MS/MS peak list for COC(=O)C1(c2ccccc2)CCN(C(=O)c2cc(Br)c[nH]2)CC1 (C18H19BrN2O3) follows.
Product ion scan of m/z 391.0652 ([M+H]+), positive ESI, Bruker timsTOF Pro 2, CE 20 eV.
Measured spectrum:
160.113, 47 "C11H14N+" | 188.108, 21 "C12H14NO+" | 218.118, 51 "C13H16NO2+" | 220.134, 999 "C13H18NO2+" |
246.113, 23 "C14H16NO3+" | 331.045, 146 "C16H16BrN2O+" | 391.065, 149 "C18H20BrN2O3+"
Collision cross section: 183.4
